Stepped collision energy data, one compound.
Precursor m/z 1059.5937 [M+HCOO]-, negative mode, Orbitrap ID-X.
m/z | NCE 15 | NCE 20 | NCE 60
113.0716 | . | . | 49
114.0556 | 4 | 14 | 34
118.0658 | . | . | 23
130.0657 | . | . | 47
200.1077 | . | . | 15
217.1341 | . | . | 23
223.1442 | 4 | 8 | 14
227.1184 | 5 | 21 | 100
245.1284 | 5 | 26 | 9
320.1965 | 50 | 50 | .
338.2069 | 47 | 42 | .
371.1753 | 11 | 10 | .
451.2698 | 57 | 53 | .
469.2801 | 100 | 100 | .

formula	C58H78N8O8
smiles	CNC(C)C(=O)NC(C(=O)N1CCCC1C(=O)NC1c2ccccc2CC1OCC#CC#CCOC1Cc2ccccc2C1NC(=O)C1CCCN1C(=O)C(NC(=O)C(C)NC)C1CCCCC1)C1CCCCC1
